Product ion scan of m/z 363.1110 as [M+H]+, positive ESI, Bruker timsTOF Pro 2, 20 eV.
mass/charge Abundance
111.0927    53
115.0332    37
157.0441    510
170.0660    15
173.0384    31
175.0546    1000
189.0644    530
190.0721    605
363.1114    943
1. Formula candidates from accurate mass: C20H10N8 (+2.4 ppm), C15H26Cl2F2OS (-3.4 ppm), C14H17F3N4O2S (+3.6 ppm), C13H19ClF4N2O3 (+4.7 ppm); 116 CHNOPSFCl formulas within 10 ppm
2. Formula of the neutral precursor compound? C14H17F3N4O2S
3. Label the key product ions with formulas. 189.0644 C8H8F3N2+; 111.0927 C6H11N2+
4. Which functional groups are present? aniline nitrogen; sulfonamide; benzene ring; imidazole; trifluoromethyl
5. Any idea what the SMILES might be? CCn1cc(S(=O)(=O)Nc2ccccc2NCC(F)(F)F)nc1C
